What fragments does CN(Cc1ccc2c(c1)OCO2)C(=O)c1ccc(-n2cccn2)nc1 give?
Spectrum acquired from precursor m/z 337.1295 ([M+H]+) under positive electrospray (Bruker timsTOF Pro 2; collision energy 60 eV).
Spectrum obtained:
Ion m/z,height
135.0447,1.00
145.0641,0.77
77.0389,0.44
144.0562,0.19
105.0337,0.19
78.0342,0.16
118.0531,0.15
79.0548,0.12
Collision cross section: 179.1
